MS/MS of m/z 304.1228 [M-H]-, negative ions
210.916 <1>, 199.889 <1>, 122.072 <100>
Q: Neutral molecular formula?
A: C14H19N5OS
Q: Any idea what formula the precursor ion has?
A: C14H18N5OS-
Q: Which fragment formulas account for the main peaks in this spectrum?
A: 122.072 C6H8N3-
Q: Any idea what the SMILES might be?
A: CCc1ncc(NC(=O)NC(C)(C)c2ncc(C)s2)cn1
Q: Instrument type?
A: Bruker timsTOF Pro 2
Q: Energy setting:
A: 40 eV
Q: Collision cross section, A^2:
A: 188.7
